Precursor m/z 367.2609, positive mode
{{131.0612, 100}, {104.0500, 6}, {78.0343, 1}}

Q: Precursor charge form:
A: [M+H]+
Q: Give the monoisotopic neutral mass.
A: 366.2532
Q: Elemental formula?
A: C21H30N6
Q: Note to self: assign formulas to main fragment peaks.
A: 131.0612 C8H7N2+; 104.0500 C7H6N+
Q: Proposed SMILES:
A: CN(Cc1cnn2ccccc12)CC1CCCN(CC)C1c1cnn(C)c1
Q: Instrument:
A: Bruker timsTOF Pro 2
Q: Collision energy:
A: 40 eV
Q: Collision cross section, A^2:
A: 185.0
